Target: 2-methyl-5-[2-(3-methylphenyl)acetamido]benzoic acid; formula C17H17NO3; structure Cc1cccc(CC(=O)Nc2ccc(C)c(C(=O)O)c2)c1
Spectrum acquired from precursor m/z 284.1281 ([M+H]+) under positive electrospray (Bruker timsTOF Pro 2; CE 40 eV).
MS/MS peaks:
[77.040 7](C6H5+) [79.055 7](C6H7+) [91.055 3](C7H7+)
[93.058 18](C6H7N+) [103.055 5](C8H7+) [105.071 100](C8H9+)
[108.082 18](C7H10N+) [134.061 2](C8H8NO+) [180.082 6]
[194.098 4](C14H12N+) [195.105 18](C14H13N+) [198.092 2]
[210.128 3](C15H16N+) [223.100 3](C15H13NO+) [238.123 6](C16H16NO+)
